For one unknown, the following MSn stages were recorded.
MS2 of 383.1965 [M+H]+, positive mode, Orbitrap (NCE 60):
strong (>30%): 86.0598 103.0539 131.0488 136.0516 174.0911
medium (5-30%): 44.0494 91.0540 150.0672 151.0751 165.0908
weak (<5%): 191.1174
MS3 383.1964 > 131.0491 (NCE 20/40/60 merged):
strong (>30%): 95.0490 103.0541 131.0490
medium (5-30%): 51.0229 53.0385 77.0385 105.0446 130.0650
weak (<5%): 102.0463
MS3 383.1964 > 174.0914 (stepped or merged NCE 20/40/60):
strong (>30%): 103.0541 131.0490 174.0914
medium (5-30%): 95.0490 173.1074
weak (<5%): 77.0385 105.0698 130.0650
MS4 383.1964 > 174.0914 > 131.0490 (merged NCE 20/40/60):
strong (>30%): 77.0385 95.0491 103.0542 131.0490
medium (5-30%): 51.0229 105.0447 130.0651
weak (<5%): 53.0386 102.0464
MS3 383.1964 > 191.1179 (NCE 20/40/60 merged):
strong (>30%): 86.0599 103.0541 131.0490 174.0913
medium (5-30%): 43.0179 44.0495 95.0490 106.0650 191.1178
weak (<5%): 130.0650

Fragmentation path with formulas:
C22H27N2O4+ -(C13H20N2O3)-> C9H7O+
C22H27N2O4+ -(C11H15NO3)-> C11H12NO+ -(C2H5N)-> C9H7O+
C22H27N2O4+ -(C11H12O3)-> C11H15N2O+
Molecular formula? C22H26N2O4
Proposed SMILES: COc1cccc(CCC(=O)N2CCNC(=O)CC2c2ccccc2)c1OC
